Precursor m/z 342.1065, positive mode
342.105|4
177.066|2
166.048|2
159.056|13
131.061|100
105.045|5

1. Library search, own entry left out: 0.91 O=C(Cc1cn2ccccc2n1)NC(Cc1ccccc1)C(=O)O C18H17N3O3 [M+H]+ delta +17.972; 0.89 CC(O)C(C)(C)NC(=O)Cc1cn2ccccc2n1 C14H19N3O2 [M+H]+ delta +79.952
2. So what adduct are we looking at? [M+H]+
3. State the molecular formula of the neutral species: C15H14F3N3O3
4. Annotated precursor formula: C15H15F3N3O3+
5. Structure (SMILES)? O=C(O)C1CN(C(=O)Cc2cn3ccccc3n2)CC1C(F)(F)F
6. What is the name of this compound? (3S,4S)-1-(2-{imidazo[1,2-a]pyridin-2-yl}acetyl)-4-(trifluoromethyl)pyrrolidine-3-carboxylic acid
7. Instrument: Bruker timsTOF Pro 2
8. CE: 40 eV
9. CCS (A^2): 174.0
